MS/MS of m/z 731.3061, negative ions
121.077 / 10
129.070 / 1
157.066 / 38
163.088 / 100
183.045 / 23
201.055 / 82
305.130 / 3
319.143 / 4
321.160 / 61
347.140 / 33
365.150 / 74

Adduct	[2M-H]-
Formula	C21H22N2O4
Smiles	CN(C(C)=O)c1cccc(NC(=O)CC2(C(=O)O)Cc3ccccc3C2)c1
Instrument	Bruker timsTOF Pro 2
Collision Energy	60 eV
Ccs	270.8
